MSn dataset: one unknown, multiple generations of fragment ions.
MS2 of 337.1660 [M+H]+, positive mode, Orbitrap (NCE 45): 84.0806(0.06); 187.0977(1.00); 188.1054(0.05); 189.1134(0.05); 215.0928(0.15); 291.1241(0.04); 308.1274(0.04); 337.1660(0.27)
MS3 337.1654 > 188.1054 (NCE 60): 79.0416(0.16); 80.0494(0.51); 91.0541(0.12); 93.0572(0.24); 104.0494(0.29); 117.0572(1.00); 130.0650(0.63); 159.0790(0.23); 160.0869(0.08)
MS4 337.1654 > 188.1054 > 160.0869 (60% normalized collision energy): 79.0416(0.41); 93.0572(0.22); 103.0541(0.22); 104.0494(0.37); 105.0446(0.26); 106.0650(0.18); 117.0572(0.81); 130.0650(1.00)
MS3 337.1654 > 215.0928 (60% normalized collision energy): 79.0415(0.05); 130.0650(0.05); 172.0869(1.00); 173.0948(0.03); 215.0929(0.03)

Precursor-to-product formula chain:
C19H21N4O2+ -(C9H9O2)-> C10H12N4+ -(CH2N)-> C9H10N3+
C19H21N4O2+ -(C8H10O)-> C11H11N4O+
1. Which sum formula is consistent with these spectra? C19H20N4O2
2. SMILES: CCOc1ccccc1C(=O)NCc1cc(-c2ccncc2)nn1C
